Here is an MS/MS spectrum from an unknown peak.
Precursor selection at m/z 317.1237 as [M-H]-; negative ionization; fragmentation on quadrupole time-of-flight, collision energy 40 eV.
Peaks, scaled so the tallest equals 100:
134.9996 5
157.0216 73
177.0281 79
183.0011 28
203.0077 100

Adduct [M-H]- -> M = 317.1237 + 1.0073 = 318.1310 Da
Got 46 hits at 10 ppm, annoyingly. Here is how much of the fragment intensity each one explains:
C15H21ClF2N2O -0.2 ppm, 90%
C14H21F2N2O2P +0.3 ppm, 100%
C8H23FN6O2S2 +0.6 ppm, 100%
C13H17F3N4O2 +1.9 ppm, 100%
C10H18N6O6 +6.9 ppm, 88%
Equal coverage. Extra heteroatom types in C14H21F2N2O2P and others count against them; C13H17F3N4O2 stands (+1.9 ppm, RDBE 6).
Working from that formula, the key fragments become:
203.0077 C7H2F3N2O2-, loss of C6H14N2
183.0011 C7HF2N2O2-, loss of C6H15FN2
177.0281 C6H4F3N2O-, loss of C7H12N2O
157.0216 C6H3F2N2O-, loss of C7H13FN2O
Assign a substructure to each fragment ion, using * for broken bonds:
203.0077 *C(=O)Nc1cc(C(F)(F)F)c[nH]c1=O
177.0281 *Nc1cc(C(F)(F)F)c[nH]c1=O
Everything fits CN1CCCC(NC(=O)Nc2cc(C(F)(F)F)c[nH]c2=O)C1, a C13H17F3N4O2 molecule.
The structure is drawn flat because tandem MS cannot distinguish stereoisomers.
